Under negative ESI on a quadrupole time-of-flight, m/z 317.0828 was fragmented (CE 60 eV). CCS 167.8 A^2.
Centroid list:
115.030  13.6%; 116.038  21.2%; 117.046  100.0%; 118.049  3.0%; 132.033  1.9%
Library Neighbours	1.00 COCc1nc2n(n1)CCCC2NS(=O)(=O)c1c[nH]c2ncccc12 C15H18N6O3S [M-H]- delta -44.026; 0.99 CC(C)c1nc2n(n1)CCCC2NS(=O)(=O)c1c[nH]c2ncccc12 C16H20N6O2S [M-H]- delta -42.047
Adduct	[M-H]-
Candidate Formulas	C13H14N6O2S (+0.6 ppm), C11H19N4O3PS (-4.6 ppm), C20H15ClN2 (-7.2 ppm), C17H18O4S (-7.9 ppm); 69 CHNOPSFCl formulas within 10 ppm
Formula	C13H14N6O2S
Precursor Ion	C13H13N6O2S-
Fragments	117.046 C7H5N2-, 116.038 C7H4N2-, 115.030 C7H3N2-
Smiles	O=S(=O)(NC1CCCn2ncnc21)c1c[nH]c2ncccc12
Name	N-{5H,6H,7H,8H-[1,2,4]triazolo[1,5-a]pyridin-8-yl}-1H-pyrrolo[2,3-b]pyridine-3-sulfonamide
